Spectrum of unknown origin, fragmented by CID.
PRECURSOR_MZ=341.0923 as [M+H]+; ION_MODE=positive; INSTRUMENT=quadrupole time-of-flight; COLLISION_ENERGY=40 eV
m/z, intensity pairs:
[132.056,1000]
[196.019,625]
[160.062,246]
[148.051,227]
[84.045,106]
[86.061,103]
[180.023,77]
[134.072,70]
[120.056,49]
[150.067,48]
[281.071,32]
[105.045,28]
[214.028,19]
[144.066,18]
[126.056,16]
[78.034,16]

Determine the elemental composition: C13H16N4O5S
Top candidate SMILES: Cn1ncc2cc(S(=O)(=O)N3CCOCC3CC(=O)O)cnc21
